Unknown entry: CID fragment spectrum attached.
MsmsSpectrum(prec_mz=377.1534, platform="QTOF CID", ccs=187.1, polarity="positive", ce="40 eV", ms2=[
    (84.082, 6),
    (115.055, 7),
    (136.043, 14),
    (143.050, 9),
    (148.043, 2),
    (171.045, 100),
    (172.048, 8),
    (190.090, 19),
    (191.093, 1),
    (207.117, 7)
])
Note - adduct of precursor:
[M+H]+
Formula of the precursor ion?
C19H25N2O4S+
Main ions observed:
190.090 C8H16NO2S+; 171.045 C11H7O2+; 136.043 C4H10NO2S+
What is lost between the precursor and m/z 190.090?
C11H9NO2
Which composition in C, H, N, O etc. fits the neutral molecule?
C19H24N2O4S
RDBE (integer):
9
Which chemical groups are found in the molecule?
amide; phenol; sulfonamide; benzene ring; piperidine
Please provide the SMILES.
CCCS(=O)(=O)N1CCC(NC(=O)c2ccc3ccccc3c2O)CC1
